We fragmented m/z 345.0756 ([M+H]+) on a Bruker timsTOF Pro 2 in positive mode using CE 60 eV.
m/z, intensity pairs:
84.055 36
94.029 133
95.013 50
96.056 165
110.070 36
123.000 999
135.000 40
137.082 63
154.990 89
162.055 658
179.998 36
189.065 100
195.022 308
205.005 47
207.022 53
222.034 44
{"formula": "C16H13ClN4O3", "smiles": "Cc1nnc2n1CCN(C(=O)c1cc(=O)c3cc(Cl)ccc3o1)C2", "name": "6-chloro-2-{3-methyl-5H,6H,7H,8H-[1,2,4]triazolo[4,3-a]pyrazine-7-carbonyl}-4H-chromen-4-one"}
